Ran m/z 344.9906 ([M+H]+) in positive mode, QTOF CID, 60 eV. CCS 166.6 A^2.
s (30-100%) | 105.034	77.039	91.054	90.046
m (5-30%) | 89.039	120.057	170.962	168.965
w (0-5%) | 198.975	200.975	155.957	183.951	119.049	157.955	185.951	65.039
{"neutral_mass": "343.9830", "precursor_ion": "C12H14BrN2O3S+", "fragments": "198.975 C8H8BrO+, 168.965 C7H6Br+, 155.957 C6H5Br+, 120.057 C8H8O+, 91.054 C7H7+, 90.046 C7H6+, 89.039 C7H5+, 77.039 C6H5+", "diagnostic_ions": "77.039 = phenyl", "formula": "C12H13BrN2O3S", "rdbe": "7", "groups": "methoxy, benzene ring, pyrazole, aryl bromide", "name": "1-(4-bromo-5-methoxy-2-methylbenzenesulfonyl)-3-methyl-1H-pyrazole", "smiles": "COc1cc(S(=O)(=O)n2ccc(C)n2)c(C)cc1Br"}
